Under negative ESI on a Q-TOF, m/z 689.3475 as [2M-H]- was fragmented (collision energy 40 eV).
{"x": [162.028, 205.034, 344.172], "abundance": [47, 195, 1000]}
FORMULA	C15H22F3N5O
FRAGMENTS	205.034 C6H4F3N4O-
SMILES	CC(NC(=O)N1CCC(C2CCCC2)C1)c1nnc(C(F)(F)F)[nH]1
